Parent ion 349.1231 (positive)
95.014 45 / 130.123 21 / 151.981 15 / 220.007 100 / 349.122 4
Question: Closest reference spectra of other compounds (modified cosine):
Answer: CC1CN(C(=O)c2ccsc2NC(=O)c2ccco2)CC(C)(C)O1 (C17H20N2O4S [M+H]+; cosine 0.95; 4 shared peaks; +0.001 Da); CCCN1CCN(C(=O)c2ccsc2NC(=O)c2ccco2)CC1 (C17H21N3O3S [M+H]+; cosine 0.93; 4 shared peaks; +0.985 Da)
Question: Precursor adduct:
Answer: [M+H]+
Question: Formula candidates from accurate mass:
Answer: C19H22Cl2N2 (-0.5 ppm), C14H21FN2O5S (+0.9 ppm), C17H20N2O4S (+4.2 ppm); 93 CHNOPSFCl formulas within 10 ppm
Question: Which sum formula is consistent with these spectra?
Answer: C17H20N2O4S
Question: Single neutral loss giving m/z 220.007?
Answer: C7H15NO
Question: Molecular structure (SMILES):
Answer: o1cccc1C(=O)Nc1sccc1C(=O)N(CC)CC1CCOC1
Question: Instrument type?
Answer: Bruker timsTOF Pro 2
Question: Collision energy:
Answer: 20/40/60 eV combined
